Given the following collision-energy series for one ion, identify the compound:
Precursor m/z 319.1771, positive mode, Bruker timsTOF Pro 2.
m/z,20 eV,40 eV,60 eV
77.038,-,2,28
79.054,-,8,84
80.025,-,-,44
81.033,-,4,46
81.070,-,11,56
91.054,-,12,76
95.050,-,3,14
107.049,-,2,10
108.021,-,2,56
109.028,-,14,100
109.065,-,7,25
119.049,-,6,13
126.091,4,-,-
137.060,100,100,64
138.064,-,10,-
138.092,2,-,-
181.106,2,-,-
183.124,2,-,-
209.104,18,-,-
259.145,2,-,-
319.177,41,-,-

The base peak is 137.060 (C8H9O2+) when the collision energy is low and 109.028 (C6H5O2+) when it is high.
Adduct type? [M+H]+
Peak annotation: 209.104 C9H13N4O2+; 137.060 C8H9O2+; 119.049 C8H7O+; 109.065 C7H9O+; 109.028 C6H5O2+; 107.049 C7H7O+; 95.050 C6H7O+; 91.054 C7H7+
Identify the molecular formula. C16H22N4O3
SMILES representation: o1ccc(C(=O)N2CC(OC)C(c3cn(C)nn3)C2)c1CCC
